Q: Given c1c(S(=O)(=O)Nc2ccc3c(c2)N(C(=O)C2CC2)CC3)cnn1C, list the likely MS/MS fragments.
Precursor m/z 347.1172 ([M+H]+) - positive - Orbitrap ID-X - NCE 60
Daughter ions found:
strong (>30%): 69.0332 106.0648 133.0757 134.0835
medium (5-30%): 83.0600 145.0059
weak (<5%): 41.0385 131.0601 132.0678 158.0836 173.1074 174.1150
